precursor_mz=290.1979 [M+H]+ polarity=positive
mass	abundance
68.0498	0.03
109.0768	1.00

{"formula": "C15H23N5O", "fragments": "109.0768 C6H9N2+, 68.0498 C4H6N+", "smiles": "Cc1nn(C)cc1CNC1CCCOC1c1nccn1C", "instrument": "Bruker timsTOF Pro 2", "collision_energy": "40 eV", "ccs": "167.1"}
